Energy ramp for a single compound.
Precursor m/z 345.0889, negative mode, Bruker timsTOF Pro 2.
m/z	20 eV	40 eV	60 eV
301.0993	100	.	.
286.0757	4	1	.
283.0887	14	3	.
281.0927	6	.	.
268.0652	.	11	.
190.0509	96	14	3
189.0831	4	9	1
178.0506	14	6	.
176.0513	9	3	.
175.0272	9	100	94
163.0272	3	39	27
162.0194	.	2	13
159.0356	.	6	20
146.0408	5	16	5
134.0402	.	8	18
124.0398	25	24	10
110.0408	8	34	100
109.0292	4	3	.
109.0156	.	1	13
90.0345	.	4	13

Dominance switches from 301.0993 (C16H14FN2O3-) to 110.0408 (C6H5FN-) across the collision energy range.
Adduct: [M-H]-
Formula: C17H15FN2O5
Smiles: CN(C(=O)c1ccc(C(=O)O)o1)C1CCN(c2ccccc2F)C1=O
